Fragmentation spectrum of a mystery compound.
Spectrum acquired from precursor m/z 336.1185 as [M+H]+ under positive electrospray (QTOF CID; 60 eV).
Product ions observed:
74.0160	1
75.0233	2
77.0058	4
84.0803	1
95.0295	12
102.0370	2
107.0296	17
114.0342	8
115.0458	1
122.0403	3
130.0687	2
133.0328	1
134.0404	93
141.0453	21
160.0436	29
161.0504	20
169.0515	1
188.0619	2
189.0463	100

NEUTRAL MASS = 335.1104
PRECURSOR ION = C16H19FN3O2S+
FRAGMENTS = 189.0463 C10H6FN2O+, 160.0436 C6H10NO2S+, 141.0453 C9H5N2+
FORMULA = C16H18FN3O2S
RDBE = 9
GROUPS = amide, benzene ring, pyrazole, aryl fluoride
SMILES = CC1(C)CN(C(=O)c2ccn(-c3ccc(F)cc3)n2)CCS1=O
NAME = 4-[1-(4-fluorophenyl)-1H-pyrazole-3-carbonyl]-2,2-dimethyl-1lambda4-thiomorpholin-1-one
